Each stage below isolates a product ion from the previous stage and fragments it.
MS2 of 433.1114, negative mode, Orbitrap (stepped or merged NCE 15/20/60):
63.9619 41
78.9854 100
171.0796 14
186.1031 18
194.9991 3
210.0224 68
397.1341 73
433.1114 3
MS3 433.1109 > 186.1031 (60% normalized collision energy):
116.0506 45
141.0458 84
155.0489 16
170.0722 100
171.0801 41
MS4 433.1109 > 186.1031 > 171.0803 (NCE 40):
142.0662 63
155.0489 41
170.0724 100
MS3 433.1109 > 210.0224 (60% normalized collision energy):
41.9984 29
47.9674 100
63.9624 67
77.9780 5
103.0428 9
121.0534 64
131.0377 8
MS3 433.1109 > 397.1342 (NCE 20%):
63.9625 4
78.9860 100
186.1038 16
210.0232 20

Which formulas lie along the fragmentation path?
C20H22ClN4O3S- -(C9H10ClNO3S)-> C11H12N3- -(CH3)-> C10H9N3-
C20H22ClN4O3S- -(C11H14ClN3)-> C9H8NO3S-
C20H22ClN4O3S- -(ClH)-> C20H21N4O3S-
adduct	[M+Cl]-
formula	C20H22N4O3S
name	3-(1,3-dimethyl-4-phenyl-1H-pyrazol-5-yl)-1-[4-(methanesulfonylmethyl)phenyl]urea
smiles	Cc1nn(C)c(NC(=O)Nc2ccc(CS(C)(=O)=O)cc2)c1-c1ccccc1
